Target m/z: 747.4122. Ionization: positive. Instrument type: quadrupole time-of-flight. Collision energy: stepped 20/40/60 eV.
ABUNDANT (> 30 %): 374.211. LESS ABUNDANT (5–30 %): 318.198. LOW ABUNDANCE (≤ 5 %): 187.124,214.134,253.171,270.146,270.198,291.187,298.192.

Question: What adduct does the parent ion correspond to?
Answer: [2M+H]+
Question: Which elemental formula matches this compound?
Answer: C18H24FN7O
Question: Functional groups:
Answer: amide; pyrrolidine
Question: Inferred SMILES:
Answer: C(NC(=O)C1(F)CCCC1)C12CCCC1CN(c1ccc3nnnn3n1)C2
